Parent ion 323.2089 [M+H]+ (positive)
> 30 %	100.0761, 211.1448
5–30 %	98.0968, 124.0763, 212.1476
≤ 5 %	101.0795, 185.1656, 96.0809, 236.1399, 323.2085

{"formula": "C16H26N4O3", "fragments": "236.1399 C12H18N3O2+, 211.1448 C11H19N2O2+, 185.1656 C10H21N2O+, 124.0763 C7H10NO+, 100.0761 C5H10NO+, 98.0968 C6H12N+, 96.0809 C6H10N+", "diagnostic_ions": "100.0761 = methylene-morpholinium", "groups": "tertiary amine; urea; piperidine; morpholine", "smiles": "Cc1cc(CNC(=O)N2CCCC(CN3CCOCC3)C2)on1", "instrument": "Bruker timsTOF Pro 2", "collision_energy": "40 eV"}
